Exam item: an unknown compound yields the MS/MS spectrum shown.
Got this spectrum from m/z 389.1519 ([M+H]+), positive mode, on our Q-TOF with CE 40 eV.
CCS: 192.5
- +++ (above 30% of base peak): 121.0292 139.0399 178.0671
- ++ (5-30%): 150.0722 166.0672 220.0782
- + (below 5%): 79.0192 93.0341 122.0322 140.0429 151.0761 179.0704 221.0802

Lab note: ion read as [M+H]+, so M = 389.1519 - 1.0073 = 388.1446 Da.
Searched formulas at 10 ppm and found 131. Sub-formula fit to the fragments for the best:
C14H25N6O3PS -0.1 ppm, 100%
C17H22F2N2O6 +0.1 ppm, 100%
C15H25ClN6O2S -0.5 ppm, 100%
C12H20N8O7 -2.2 ppm, 100%
C20H21FN2O5 +3.0 ppm, 100%
No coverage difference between C20H21FN2O5 and C12H20N8O7 was observed; formula = C20H21FN2O5 (+3.0 ppm, RDBE 11).
Proposed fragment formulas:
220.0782 C12H11FNO2+, loss of C8H11NO3
178.0671 C10H9FNO+, loss of C10H13NO4
166.0672 C9H9FNO+, loss of C11H13NO4
150.0722 C9H9FN+, loss of C11H13NO5
For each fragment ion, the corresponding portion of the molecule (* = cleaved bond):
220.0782 *C(=O)CCN1C(=O)CCc2cc(F)ccc21
178.0671 *CN1C(=O)CCc2cc(F)ccc21
166.0672 *N1C(=O)CCc2cc(F)ccc21
Our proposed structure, Cc1oc(CN(C)C(=O)CCN2C(=O)CCc3cc(F)ccc32)cc1C(=O)O, matches the formula C20H21FN2O5.
